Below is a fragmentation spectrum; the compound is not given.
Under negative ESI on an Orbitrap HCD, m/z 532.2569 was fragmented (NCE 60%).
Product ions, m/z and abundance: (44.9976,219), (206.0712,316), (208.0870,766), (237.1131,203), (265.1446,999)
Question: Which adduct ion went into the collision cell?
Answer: [M+HCOO]-
Question: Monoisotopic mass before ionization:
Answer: 487.2583
Question: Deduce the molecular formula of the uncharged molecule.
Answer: C28H33N5O3
Question: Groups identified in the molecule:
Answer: amide, methoxy, benzene ring, pyrimidine
Question: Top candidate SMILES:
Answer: CCN(CC)c1ncnc2c(-c3ccccc3)cn(CC(=O)NCCc3ccc(OC)c(OC)c3)c12
